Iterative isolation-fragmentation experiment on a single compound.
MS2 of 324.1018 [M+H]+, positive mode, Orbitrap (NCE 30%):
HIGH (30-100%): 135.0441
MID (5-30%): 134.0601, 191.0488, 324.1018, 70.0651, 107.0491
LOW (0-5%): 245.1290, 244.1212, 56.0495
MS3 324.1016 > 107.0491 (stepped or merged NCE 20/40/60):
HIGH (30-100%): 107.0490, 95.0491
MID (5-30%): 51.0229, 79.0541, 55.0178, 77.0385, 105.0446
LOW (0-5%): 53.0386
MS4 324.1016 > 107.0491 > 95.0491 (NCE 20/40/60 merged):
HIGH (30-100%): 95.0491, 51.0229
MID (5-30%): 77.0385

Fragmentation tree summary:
C14H18N3O4S+ -(C7H11N3O3S)-> C7H7O+ -(C)-> C6H7O+
1. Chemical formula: C14H17N3O4S
2. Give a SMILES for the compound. CCn1cc(S(=O)(=O)NCc2ccc(C(=O)O)cc2)nc1C
